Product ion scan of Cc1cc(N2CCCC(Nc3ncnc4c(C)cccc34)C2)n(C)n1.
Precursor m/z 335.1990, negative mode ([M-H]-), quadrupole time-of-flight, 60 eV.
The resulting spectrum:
strong (>30%): 131.0618 [C8H7N2-] 141.0465 [C9H5N2-] 157.0768 [C10H9N2-] 158.0720 [C9H8N3-]
medium (5-30%): 95.0484 [C4H5N3-] 110.0713 [C5H8N3-]
weak (<5%): 108.0549 [C5H6N3-] 210.1061
Ion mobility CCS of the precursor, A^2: 189.2
